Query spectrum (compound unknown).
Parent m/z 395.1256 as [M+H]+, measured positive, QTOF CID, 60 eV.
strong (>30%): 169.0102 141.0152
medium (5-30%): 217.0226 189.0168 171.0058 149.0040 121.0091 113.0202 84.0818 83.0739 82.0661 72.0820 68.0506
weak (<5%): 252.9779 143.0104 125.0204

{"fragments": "171.0058 C8H2F3O+; 83.0739 C5H9N+; 82.0661 C5H8N+; 72.0820 C4H10N+; 68.0506 C4H6N+", "formula": "C16H21F3N2O4S", "groups": "carboxylic acid, tertiary amine, sulfonamide, benzene ring, pyrrolidine, trifluoromethyl", "smiles": "CCN(C)CC1CCN(S(=O)(=O)c2ccc(C(=O)O)c(C(F)(F)F)c2)C1"}
